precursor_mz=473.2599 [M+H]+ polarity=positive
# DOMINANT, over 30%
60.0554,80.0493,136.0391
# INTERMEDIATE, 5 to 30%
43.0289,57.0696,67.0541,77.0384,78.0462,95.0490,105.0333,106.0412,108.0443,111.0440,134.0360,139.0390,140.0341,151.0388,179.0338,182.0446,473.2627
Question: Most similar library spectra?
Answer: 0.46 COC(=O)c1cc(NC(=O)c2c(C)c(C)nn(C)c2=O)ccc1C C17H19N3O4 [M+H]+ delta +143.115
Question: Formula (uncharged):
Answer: C21H36N4O8
Question: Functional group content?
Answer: carboxylic acid; ester; amide; alcohol; methoxy; guanidine
Question: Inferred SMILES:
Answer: CCCCCCCC(=O)OCC(O)C(OC)C1OC(C(=O)O)=CC(N=C(N)N)C1NC(C)=O
Question: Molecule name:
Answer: Laninamivir octanoate
Question: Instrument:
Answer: Orbitrap ID-X, MSn scans merged into one pseudo-MS2
Question: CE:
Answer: stepped or merged NCE 20/30/40/60
